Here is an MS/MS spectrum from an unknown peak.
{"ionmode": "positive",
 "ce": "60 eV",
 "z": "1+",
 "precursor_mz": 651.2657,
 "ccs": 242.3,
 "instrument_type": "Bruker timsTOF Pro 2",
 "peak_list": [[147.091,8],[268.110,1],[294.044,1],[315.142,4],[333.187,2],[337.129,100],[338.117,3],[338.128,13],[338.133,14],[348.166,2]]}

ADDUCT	[2M+Na]+
FORMULA	C16H18N4O3
SMILES	COC(=O)c1cccc(C(=O)NC2CCCn3nc(C)nc32)c1
